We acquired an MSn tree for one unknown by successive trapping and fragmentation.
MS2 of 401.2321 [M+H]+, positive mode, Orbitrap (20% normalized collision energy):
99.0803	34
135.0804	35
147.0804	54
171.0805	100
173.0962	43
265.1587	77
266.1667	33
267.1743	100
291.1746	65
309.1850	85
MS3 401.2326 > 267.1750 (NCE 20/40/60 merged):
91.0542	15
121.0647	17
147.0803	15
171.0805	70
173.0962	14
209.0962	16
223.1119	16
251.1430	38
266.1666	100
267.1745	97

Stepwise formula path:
C24H33O5+ -(C5H10O4)-> C19H23O+
- Proposed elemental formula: C24H32O5
- Compound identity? deprodone propionate
- What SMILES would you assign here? C(=O)(CC)OC1(C(C)=O)CCC2C3CCC4=CC(=O)C=CC4(C)C3C(O)CC21C
